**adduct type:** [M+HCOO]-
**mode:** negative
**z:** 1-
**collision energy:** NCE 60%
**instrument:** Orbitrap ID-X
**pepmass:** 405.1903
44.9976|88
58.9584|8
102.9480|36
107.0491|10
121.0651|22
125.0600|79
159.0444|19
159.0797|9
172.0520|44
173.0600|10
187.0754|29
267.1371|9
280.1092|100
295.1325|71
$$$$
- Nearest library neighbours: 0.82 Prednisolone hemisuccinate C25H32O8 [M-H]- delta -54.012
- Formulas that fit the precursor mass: C14H25FN6O4 (-0.1 ppm), C16H28F4O4 (-0.8 ppm), C14H31ClF2N4S (-1.4 ppm), C16H29ClN4O3 (-2.0 ppm), C21H28O5 (-4.4 ppm); 26 CHNOPSFCl formulas within 5 ppm
- Elemental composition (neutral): C21H28O5
- MS2 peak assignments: 295.1325 C19H19O3-; 280.1092 C18H16O3-; 187.0754 C12H11O2-; 172.0520 C11H8O2-; 125.0600 C7H9O2-
- Detected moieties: ketone, alcohol, steroid-type tetracycle
- Annotation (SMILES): C1=CC2(C)C(=CC1=O)CCC1C2C(O)CC2(C)C1CCC2(O)C(=O)CO
- Proposed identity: prednisolone
